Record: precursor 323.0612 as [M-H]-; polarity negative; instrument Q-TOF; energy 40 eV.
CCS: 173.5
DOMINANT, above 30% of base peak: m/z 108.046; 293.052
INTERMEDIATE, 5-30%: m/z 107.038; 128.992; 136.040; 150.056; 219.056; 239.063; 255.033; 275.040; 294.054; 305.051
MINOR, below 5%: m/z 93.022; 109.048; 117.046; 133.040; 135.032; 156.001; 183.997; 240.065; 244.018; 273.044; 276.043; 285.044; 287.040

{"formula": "C15H14ClFN2O3", "fragments": "293.052 C14H11ClFN2O2-; 275.040 C14H9ClFN2O-; 108.046 C6H6NO-", "neutral_losses": "CH2O (formaldehyde) to 293.052", "groups": "amide, alcohol, benzene ring, pyridine, aryl fluoride, aryl chloride", "smiles": "Cc1cc(=O)c(C(=O)NC(CO)c2ccc(Cl)c(F)c2)c[nH]1", "name": "N-[1-(4-chloro-3-fluorophenyl)-2-hydroxyethyl]-6-methyl-4-oxo-1,4-dihydropyridine-3-carboxamide"}
